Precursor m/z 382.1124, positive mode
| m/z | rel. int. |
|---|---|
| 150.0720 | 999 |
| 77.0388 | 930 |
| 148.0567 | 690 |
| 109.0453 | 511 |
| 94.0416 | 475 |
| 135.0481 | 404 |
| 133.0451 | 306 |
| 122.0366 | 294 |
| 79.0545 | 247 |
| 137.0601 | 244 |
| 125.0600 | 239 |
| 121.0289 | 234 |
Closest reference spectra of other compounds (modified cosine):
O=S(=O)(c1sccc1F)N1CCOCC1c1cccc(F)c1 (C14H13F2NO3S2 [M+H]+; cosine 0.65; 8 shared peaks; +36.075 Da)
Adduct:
[M+H]+
Anyone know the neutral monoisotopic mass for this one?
381.1046
Which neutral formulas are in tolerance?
C18H20FNO5S (+1.3 ppm), C16H22F3NO2S2 (+1.9 ppm), C21H19NO4S (+4.3 ppm), C18H23NO4S2 (-4.5 ppm); 132 CHNOPSFCl formulas within 10 ppm
Formula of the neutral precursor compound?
C18H20FNO5S
Precursor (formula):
C18H21FNO5S+
What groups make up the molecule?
methoxy; sulfonamide; benzene ring; morpholine; aryl fluoride
SMILES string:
O=S(=O)(c1ccc(OC)c(OC)c1)N1CCOC(c2ccc(F)cc2)C1
Instrument:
Bruker timsTOF Pro 2
Collision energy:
60 eV
Collision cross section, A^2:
188.2
